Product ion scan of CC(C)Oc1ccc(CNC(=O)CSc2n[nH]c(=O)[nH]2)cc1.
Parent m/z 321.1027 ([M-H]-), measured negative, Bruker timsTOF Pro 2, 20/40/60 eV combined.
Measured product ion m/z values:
strong (>30%): 114.985 247.120 321.103 [C14H17N4O3S-]
medium (5-30%): 98.024 112.982 [C3HN2OS-] 115.993 [C2H2N3OS-] 130.008 [C3H4N3OS-] 155.987 [C4H2N3O2S-]
weak (<5%): 120.046 [C7H6NO-] 127.992 [C3H2N3OS-]
CCS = 178.5
